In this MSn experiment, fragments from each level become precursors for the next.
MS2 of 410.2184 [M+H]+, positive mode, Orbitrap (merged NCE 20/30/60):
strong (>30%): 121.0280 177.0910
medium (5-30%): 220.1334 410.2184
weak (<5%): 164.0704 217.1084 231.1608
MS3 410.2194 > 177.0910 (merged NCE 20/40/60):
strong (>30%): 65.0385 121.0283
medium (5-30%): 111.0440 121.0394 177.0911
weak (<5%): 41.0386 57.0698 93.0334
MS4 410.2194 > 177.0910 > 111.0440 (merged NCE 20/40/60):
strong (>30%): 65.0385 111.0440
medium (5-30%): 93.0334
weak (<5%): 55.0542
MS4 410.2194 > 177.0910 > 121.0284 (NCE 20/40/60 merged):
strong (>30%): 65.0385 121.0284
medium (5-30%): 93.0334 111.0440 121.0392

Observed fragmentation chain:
C22H28N5O3+ -(C11H15N5O)-> C11H13O2+ -(C4H8)-> C7H5O2+
Q: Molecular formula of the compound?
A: C22H27N5O3
Q: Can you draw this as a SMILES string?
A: C(=O)(NCCn1nc(-n2nc(C)cc2C)ccc1=O)c1ccc(OCCCC)cc1
